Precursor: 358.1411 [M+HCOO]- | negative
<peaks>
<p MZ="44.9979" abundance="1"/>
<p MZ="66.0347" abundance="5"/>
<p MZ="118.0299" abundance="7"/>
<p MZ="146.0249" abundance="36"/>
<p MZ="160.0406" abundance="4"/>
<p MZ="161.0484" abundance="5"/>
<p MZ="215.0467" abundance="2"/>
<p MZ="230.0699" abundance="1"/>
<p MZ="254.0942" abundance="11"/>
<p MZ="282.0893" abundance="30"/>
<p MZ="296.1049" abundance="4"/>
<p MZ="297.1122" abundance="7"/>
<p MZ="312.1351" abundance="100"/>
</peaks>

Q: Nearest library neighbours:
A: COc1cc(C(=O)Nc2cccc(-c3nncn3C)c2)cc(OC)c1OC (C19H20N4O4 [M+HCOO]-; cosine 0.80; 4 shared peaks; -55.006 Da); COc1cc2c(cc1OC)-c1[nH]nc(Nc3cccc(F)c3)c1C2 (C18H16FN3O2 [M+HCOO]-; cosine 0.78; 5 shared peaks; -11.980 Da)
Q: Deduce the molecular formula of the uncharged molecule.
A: C17H19N3O3
Q: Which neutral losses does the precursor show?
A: CH2O2 (formic acid from the adduct) to 312.1351
Q: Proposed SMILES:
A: COc1cc2cc(C(=O)NCCn3cccc3)[nH]c2cc1OC
Q: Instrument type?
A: Orbitrap ID-X
Q: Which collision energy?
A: NCE 15/20/60 merged
